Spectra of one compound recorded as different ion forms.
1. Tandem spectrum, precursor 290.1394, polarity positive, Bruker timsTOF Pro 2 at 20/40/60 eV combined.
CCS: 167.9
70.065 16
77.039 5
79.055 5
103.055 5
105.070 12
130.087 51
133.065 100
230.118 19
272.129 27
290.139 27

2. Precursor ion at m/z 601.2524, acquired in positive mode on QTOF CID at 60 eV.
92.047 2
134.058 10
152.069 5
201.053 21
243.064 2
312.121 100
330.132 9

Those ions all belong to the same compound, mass 289.1321 from 290.1394 as [M+H]+, 289.1316 from 601.2524 as [2M+Na]+.
Elemental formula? C16H19NO4
Annotate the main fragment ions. from the [2M+Na]+ precursor, 312.121 C16H19NNaO4+; 152.069 C6H11NNaO2+; 134.058 C6H9NNaO+
Predicted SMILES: O=C(O)CC1CCCN1C(=O)Cc1ccc2c(c1)CCO2
